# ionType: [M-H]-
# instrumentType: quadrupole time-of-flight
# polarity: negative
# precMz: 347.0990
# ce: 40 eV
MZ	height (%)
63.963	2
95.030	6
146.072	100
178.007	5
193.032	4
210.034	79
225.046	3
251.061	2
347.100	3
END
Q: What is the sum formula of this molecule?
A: C16H17FN4O2S
Q: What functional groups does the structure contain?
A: sulfonamide, benzene ring, pyridine, pyrazole, aryl fluoride
Q: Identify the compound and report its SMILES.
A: Cc1nn(C)c2ncc(S(=O)(=O)NC(C)c3cccc(F)c3)cc12
